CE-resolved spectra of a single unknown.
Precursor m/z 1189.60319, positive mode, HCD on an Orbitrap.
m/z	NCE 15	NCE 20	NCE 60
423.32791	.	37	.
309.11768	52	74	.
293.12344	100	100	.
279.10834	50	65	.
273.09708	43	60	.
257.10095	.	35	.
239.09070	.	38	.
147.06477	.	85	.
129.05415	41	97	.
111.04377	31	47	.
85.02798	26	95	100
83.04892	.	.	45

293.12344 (C12H21O8+) rules the low-energy spectrum, and 85.02798 (C4H5O2+) rules the high-energy one.
Q: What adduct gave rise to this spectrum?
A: [M+H]+
Q: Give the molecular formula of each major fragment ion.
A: 309.11768 C12H21O9+; 293.12344 C12H21O8+; 273.09708 C12H17O7+; 147.06477 C6H11O4+; 129.05415 C6H9O3+; 111.04377 C6H7O2+; 85.02798 C4H5O2+; 83.04892 C5H7O+
Q: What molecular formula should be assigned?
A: C58H92O25
Q: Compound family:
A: Prenol lipids
Q: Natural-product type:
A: Terpenoids / Triterpenoids
Q: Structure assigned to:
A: ciwujianoside B
Q: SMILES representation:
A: C=C1CCC2(C(=O)OC3OC(COC4OC(CO)C(OC5OC(C)C(O)C(O)C5O)C(O)C4O)C(O)C(O)C3O)CCC3(C)C(=CCC4C5(C)CCC(OC6OCC(O)C(O)C6OC6OC(C)C(O)C(O)C6O)C(C)(C)C5CCC43C)C2C1
Q: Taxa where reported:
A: Eleutherococcus senticosus
